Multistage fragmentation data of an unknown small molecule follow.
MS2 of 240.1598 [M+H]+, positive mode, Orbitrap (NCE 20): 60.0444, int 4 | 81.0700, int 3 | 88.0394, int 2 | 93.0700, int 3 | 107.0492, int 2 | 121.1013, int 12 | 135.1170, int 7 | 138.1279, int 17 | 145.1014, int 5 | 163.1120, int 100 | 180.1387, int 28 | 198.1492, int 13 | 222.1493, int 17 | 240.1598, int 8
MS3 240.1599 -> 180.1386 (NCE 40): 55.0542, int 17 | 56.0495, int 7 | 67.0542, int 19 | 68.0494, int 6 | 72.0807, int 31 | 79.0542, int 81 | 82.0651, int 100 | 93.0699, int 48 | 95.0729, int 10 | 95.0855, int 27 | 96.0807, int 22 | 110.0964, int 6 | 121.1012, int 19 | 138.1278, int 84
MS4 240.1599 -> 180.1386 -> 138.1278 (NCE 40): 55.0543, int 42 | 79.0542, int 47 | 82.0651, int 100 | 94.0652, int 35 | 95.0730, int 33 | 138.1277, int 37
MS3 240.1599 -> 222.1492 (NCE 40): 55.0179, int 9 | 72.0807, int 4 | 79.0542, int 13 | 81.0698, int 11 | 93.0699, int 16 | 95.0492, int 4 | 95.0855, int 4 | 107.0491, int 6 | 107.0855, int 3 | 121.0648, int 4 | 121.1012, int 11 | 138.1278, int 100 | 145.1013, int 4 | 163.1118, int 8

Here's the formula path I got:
C13H22NO3+ -(C2H4O2)-> C11H18NO+ -(C2H2O)-> C9H16N+
C13H22NO3+ -(H2O)-> C13H20NO2+
FORMULA	C13H21NO3
NAME	(5E,7E)-3-acetamidoundeca-5,7-dienoic acid
SMILES	CCCC=CC=CCC(CC(=O)O)NC(C)=O
